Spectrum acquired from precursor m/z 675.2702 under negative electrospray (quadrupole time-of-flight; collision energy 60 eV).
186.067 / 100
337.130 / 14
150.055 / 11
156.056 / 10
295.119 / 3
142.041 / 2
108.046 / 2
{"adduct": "[2M-H]-", "neutral_mass": "338.1379", "formula": "C18H18N4O3", "fragments": "337.130 C18H17N4O3-; 295.119 C16H15N4O2-; 186.067 C10H8N3O-; 156.056 C9H6N3-; 150.055 C8H8NO2-", "groups": "amide, benzene ring, imidazole", "smiles": "CC(=O)Nc1cccc(OCCNC(=O)c2ccc3[nH]cnc3c2)c1"}
